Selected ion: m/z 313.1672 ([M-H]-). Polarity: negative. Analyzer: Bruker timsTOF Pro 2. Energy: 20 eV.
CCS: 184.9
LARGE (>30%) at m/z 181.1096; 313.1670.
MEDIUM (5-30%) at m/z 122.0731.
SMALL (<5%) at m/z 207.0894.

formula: C17H22N4O2
groups: amide, benzene ring
smiles: [nH]1nc(C)nc1C1CCC(CNC(=O)Cc2ccccc2C)O1
